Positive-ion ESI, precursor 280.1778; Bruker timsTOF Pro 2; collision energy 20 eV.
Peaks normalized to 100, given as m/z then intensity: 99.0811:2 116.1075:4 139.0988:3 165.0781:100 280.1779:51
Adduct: [M+H]+
Neutral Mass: 279.1695
Formula: C13H21N5O2
Precursor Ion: C13H22N5O2+
Fragments: 165.0781 C7H9N4O+; 139.0988 C6H11N4+; 116.1075 C6H14NO+
Smiles: COCC1(NC(=O)Nc2cnc(N(C)C)nc2)CCC1
